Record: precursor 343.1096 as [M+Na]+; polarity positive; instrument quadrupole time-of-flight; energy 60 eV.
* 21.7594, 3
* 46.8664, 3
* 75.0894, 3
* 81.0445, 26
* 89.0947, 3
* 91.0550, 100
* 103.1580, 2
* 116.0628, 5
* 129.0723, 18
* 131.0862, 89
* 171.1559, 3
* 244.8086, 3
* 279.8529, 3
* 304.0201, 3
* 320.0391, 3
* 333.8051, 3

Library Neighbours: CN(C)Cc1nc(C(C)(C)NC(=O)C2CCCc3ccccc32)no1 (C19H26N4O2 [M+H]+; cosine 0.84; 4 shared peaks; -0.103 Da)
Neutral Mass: 320.1195
Formula: C16H20N2O3S
Diagnostic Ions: 91.0550 = benzyl/tropylium
Smiles: CCCc1nc(CS(=O)(=O)C2CCCc3ccccc32)no1
